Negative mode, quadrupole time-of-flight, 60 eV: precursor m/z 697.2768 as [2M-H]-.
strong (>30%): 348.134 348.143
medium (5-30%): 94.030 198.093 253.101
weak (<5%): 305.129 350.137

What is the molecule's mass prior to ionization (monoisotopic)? 349.1426. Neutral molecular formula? C20H19N3O3. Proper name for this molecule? N-{[2-(3,4-dimethylphenoxy)pyridin-4-yl]methyl}-2-oxo-1,2-dihydropyridine-4-carboxamide. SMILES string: c1(Oc2ccc(C)c(C)c2)cc(CNC(=O)c2cc[nH]c(=O)c2)ccn1.
